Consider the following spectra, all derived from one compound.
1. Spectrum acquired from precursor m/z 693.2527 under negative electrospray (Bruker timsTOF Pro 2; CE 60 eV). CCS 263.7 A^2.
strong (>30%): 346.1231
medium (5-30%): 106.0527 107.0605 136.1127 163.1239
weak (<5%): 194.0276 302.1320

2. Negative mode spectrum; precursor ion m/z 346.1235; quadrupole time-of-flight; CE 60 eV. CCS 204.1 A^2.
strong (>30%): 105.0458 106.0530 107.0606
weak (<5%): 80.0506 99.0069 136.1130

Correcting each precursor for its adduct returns 347.1300 from 693.2527 as [2M-H]-; 347.1308 from 346.1235 as [M-H]-.
Question: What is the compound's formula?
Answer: C17H21N3O3S
Question: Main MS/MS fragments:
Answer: from the [2M-H]- precursor, 346.1231 C17H20N3O3S-; 194.0276 C9H8NO2S-; 163.1239 C10H15N2-; 107.0605 C6H7N2-
Question: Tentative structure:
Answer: CC(C)(C)n1cc(C2C(C(=O)O)CC(=O)N2Cc2ccsc2)cn1
